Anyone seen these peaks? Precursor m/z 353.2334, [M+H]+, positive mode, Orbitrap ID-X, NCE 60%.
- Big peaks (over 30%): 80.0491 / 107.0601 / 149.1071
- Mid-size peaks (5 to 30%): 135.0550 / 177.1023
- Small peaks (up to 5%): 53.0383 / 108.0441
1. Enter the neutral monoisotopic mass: 352.2263
2. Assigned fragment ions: 149.1071 C9H13N2+, 107.0601 C6H7N2+, 80.0491 C5H6N+
3. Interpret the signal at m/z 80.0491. C5H6N+
4. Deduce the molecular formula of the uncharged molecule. C21H28N4O
5. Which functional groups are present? amide; aniline nitrogen; benzene ring; pyrrolidine; pyrazole
6. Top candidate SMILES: CCCn1ncc(C(=O)NCC2CCN(c3ccccc3)C2)c1C1CC1
